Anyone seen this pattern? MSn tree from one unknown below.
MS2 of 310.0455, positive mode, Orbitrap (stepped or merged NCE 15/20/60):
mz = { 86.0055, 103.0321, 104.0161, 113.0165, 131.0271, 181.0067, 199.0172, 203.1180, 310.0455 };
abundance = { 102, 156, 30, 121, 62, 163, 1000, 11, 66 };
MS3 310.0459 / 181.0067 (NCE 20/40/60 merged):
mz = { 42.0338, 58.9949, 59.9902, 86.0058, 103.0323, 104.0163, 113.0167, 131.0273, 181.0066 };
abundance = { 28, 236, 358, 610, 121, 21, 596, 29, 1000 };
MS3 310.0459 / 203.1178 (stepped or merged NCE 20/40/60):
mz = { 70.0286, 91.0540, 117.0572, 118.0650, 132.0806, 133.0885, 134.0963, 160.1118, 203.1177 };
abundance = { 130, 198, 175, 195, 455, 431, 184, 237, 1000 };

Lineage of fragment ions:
C13H10F2N3O2S+, minus C6H5F2N gives C7H5N2O2S+
- So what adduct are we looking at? [M+H]+
- What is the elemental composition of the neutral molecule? C13H9F2N3O2S
- Give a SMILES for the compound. O=C(Nc1c(F)cccc1F)c1cnc2n(c1=O)CCS2
